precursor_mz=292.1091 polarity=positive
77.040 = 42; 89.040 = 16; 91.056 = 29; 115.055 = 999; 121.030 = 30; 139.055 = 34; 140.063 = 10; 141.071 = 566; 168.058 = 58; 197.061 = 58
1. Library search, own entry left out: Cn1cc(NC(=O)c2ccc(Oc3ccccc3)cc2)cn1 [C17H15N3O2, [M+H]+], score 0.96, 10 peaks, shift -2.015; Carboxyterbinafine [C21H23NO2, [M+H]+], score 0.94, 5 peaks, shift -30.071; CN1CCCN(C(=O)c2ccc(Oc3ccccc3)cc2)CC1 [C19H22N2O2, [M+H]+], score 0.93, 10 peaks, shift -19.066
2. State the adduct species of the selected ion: [M+H]+
3. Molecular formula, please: C17H13N3O2
4. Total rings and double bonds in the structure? 13
5. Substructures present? amide, benzene ring, pyrimidine
6. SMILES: O=C(Nc1ncccn1)c1ccc(Oc2ccccc2)cc1
7. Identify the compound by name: 4-phenoxy-N-(pyrimidin-2-yl)benzamide
8. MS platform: Bruker timsTOF Pro 2
9. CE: 60 eV
10. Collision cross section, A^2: 171.8
